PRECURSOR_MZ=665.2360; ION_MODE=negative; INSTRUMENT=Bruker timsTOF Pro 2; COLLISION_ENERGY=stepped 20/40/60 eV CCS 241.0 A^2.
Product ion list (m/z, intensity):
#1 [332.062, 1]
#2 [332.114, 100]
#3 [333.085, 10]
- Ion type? [2M-H]-
- Proposed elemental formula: C17H19NO6
- Which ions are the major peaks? 332.114 C17H18NO6-
